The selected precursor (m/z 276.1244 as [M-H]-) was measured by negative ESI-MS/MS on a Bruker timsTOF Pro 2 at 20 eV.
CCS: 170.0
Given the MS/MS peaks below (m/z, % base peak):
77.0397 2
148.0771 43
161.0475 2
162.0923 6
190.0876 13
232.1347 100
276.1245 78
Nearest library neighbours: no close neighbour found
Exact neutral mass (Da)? 277.1314
Formulas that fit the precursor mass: C15H19NO4 (+1.0 ppm), C8H19N7O2S (-1.5 ppm), C16H15N5 (-3.9 ppm), C10H20ClN5O2 (+4.1 ppm); 15 CHNOPSFCl formulas within 10 ppm
Formula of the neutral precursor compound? C15H19NO4
Annotation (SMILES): CCN(CC1CCCO1)C(=O)c1cccc(C(=O)O)c1
